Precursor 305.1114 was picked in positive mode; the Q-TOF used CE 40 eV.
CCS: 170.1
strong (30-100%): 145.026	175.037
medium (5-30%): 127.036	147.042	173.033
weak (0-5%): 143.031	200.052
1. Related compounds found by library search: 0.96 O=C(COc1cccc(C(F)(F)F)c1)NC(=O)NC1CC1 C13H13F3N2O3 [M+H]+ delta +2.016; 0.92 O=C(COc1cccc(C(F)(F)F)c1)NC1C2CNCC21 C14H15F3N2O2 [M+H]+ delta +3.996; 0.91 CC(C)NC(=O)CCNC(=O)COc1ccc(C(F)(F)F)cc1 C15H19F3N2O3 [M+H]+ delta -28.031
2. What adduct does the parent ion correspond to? [M+H]+
3. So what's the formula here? C13H15F3N2O3
4. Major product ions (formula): 175.037 C8H6F3O+; 147.042 C7H6F3+; 145.026 C7H4F3+; 127.036 C7H5F2+
5. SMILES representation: CCCNC(=O)NC(=O)COc1cccc(C(F)(F)F)c1
